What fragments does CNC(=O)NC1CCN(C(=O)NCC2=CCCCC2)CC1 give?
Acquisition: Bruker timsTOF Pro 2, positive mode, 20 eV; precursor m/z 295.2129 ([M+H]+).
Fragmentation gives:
intense, > 30 %: 127.087 264.171. moderate, 5–30 %: 144.114 153.067 170.093 184.109 201.135 295.214.
CCS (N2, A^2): 172.7
